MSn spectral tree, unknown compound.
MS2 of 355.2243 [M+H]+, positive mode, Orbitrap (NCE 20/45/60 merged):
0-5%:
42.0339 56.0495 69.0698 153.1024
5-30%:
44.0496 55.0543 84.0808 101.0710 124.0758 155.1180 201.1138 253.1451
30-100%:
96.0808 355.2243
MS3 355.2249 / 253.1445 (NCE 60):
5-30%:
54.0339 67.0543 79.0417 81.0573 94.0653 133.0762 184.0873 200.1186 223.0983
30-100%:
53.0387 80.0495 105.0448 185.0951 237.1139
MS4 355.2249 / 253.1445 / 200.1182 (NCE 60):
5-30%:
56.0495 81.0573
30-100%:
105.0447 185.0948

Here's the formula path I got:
C19H27N6O+, minus C4H10N2O gives C15H17N4+, minus C3H3N gives C12H14N3+
{"formula": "C19H26N6O", "smiles": "N1(CC(=O)NC)CCC(Nc2cc(CC)nc(-c3ccncc3)n2)CC1"}
